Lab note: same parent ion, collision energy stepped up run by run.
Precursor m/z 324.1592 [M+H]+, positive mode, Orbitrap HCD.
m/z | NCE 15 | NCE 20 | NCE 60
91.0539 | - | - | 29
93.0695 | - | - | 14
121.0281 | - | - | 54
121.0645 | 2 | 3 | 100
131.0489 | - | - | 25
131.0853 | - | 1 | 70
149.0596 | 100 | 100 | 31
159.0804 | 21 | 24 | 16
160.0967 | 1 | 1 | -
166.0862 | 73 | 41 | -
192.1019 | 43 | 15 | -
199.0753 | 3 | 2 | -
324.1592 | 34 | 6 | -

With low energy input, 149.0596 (C9H9O2+) is the prominent product ion; with high energy input, 121.0645 (C8H9O+) is.
1. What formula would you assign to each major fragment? 192.1019 C11H14NO2+, 166.0862 C9H12NO2+, 159.0804 C11H11O+, 149.0596 C9H9O2+, 131.0853 C10H11+, 131.0489 C9H7O+, 121.0645 C8H9O+, 121.0281 C7H5O2+
2. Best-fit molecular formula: C20H21NO3
3. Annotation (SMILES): CCOc1ccccc1C(=O)NC(C)Cc1cc2ccccc2o1
